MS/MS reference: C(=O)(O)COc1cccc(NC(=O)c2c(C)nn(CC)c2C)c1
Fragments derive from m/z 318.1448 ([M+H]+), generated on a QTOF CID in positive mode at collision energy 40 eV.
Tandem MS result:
97.0763:20[C5H9N2+] 123.0557:41[C6H7N2O+] 125.1077:28[C7H13N2+] 129.0577:3 148.0396:3[C8H6NO2+] 151.0870:100[C8H11N2O+] 260.1388:3[C14H18N3O2+]
